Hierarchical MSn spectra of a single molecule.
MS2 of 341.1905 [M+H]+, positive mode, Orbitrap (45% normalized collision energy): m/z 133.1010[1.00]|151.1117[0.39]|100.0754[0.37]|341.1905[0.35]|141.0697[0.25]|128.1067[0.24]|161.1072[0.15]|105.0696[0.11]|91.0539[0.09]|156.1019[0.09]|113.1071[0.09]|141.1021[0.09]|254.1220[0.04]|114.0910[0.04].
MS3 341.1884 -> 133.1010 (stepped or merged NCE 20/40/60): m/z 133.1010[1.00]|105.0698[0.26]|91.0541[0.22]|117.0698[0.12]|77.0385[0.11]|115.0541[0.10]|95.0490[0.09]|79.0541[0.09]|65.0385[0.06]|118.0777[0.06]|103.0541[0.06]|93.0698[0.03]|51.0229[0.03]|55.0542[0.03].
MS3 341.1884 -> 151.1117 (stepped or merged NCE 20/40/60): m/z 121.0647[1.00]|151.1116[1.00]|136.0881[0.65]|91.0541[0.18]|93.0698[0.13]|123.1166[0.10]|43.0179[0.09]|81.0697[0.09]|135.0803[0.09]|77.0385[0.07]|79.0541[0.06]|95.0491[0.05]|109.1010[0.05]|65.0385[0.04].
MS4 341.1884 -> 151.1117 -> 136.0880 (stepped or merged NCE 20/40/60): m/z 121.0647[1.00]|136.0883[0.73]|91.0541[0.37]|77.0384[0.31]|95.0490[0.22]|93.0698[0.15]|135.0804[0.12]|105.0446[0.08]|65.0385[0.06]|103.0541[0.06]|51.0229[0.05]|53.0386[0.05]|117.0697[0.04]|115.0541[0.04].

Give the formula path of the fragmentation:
C17H29N2O3S+ -(C7H16N2O3S)-> C10H13+
Question: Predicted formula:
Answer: C17H28N2O3S
Question: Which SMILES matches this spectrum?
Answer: Cc1cc(C)c(C)c(S(=O)(=O)NCCCN2CCOCC2)c1C
Question: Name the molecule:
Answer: 2,3,5,6-tetramethyl-N-(3-morpholin-4-ylpropyl)benzenesulfonamide
